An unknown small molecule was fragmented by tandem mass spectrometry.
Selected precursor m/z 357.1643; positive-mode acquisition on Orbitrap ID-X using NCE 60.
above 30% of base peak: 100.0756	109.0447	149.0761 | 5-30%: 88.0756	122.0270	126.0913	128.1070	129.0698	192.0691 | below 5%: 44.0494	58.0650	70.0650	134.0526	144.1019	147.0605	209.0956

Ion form [M+H]+; neutral M computed as 357.1643 - 1.0073 = 356.1570.
Formula: C17H25FN2O3S, +0.1 ppm, RDBE 6 (one of 34 candidates at 5 ppm).
Here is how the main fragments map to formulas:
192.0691 C7H14NO3S+, loss of C10H12FN
149.0761 C10H10F+, loss of C7H16N2O3S
122.0270 C3H8NO2S+, loss of C14H18FNO
109.0447 C7H6F+, loss of C10H20N2O3S; fluorobenzyl
100.0756 C5H10NO+, loss of C12H16FNO2S; methylene-morpholinium
Substructure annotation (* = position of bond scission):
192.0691 *S(=O)(=O)CCCN1CCOCC1
149.0761 *C1CCCc2ccc(F)cc21
122.0270 *CCCS(=O)(=O)N*
109.0447 *Cc1ccc(F)cc1*
In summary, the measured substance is O=S(=O)(CCCN1CCOCC1)NC1CCCc2ccc(F)cc21, of composition C17H25FN2O3S.
